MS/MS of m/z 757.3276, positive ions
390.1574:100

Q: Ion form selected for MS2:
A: [2M+Na]+
Q: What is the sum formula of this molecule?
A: C24H21N3O
Q: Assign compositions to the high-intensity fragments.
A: 390.1574 C24H21N3NaO+
Q: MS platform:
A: Bruker timsTOF Pro 2
Q: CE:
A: 40 eV
Q: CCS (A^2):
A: 269.2
